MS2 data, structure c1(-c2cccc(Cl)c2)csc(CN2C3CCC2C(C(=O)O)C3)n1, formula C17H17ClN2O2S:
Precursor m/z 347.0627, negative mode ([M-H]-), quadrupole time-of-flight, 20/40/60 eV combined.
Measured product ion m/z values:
> 30 %: 193.984, 347.063 | 5–30 %: 158.007, 166.973, 303.072
